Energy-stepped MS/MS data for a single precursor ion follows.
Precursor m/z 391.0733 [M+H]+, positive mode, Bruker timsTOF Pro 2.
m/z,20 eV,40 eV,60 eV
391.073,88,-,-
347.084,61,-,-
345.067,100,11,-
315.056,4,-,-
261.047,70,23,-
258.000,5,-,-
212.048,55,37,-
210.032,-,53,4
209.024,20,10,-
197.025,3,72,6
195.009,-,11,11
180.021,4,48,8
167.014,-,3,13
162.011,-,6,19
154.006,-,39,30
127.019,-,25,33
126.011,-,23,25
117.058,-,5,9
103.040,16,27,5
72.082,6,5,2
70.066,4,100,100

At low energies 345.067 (C14H18ClN2O4S+) dominates the spectrum; 70.066 (C4H8N+) does so at high energies.
{"fragments": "347.084 C14H20ClN2O4S+, 345.067 C14H18ClN2O4S+, 261.047 C10H14ClN2O2S+, 212.048 C10H11ClNO2+, 210.032 C10H9ClNO2+, 180.021 C9H7ClNO+, 162.011 C9H5ClN+, 154.006 C7H5ClNO+", "formula": "C15H19ClN2O6S", "smiles": "COC(C)(C(=O)O)C(=O)Nc1ccc(Cl)c(S(=O)(=O)N2CCCC2)c1", "name": "2-{[4-chloro-3-(pyrrolidine-1-sulfonyl)phenyl]carbamoyl}-2-methoxy-2-methylacetic acid"}
